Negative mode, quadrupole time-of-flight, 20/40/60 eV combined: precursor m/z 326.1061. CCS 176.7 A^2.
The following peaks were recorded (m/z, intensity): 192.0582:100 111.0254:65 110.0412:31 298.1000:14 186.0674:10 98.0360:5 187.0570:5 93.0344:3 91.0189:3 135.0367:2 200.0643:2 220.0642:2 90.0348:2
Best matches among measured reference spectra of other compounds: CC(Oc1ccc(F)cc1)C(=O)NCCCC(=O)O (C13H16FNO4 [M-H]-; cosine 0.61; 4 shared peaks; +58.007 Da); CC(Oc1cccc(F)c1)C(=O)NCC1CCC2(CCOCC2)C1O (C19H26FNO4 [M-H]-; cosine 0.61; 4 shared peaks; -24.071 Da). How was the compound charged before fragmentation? [M-H]-. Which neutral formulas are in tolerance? C16H14FN5O2 (+0.7 ppm), C9H22N5O4PS (+1.1 ppm), C11H17N7O3S (+6.2 ppm), C10H18F5NO5 (+8.8 ppm); 47 CHNOPSFCl formulas within 10 ppm. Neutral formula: C16H14FN5O2. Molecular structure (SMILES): O=C(Cn1cnnn1)NCc1ccccc1Oc1ccccc1F.
